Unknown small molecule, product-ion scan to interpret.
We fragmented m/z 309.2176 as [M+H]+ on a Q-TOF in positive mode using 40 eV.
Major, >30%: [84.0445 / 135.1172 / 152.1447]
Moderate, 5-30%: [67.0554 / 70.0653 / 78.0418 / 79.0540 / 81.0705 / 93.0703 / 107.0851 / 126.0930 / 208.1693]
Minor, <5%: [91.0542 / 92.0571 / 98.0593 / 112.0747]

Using [M+H]+, the arithmetic 309.2176 - 1.0073 gives 308.2103 Da for M.
Formula: C17H28N2O3, +1.1 ppm, RDBE 5 (one of 15 candidates at 10 ppm).
Fragment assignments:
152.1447 C10H18N+, loss of C7H11NO3
135.1172 C10H15+, loss of C7H14N2O3
93.0703 C7H9+, loss of C10H20N2O3
84.0445 C4H6NO+, loss of C13H23NO2
70.0653 C4H8N+, loss of C13H21NO3; pyrrolinium (proline/pyrrolidine immonium)
Fragment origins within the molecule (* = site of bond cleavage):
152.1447 *C1CCCCC1C1CCCN1*
84.0445 *C1CCC(=O)N1
70.0653 *C1CCCN1*
The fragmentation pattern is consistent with CC(C(=O)N1CCCC1C1CCCCC1O)C1CCC(=O)N1, formula C17H28N2O3.
